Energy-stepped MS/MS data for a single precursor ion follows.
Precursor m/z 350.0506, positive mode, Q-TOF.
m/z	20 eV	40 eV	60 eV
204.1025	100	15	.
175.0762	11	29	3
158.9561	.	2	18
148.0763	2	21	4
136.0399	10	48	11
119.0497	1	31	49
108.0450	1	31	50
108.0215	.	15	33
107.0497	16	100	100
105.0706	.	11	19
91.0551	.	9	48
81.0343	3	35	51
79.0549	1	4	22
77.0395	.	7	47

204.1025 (C12H14NO2+) is most intense at low collision energy but is overtaken by 107.0497 (C7H7O+) at high collision energy.
Adduct	[M+H]+
Fragments	204.1025 C12H14NO2+, 175.0762 C11H11O2+, 158.9561 C4H4BrN2+, 148.0763 C9H10NO+, 136.0399 C7H6NO2+, 108.0450 C6H6NO+, 107.0497 C7H7O+, 81.0343 C5H5O+
Formula	C15H16BrN3O2
Smiles	O=C(c1ccc(Cn2cc(Br)cn2)o1)N1CCC12CCC2
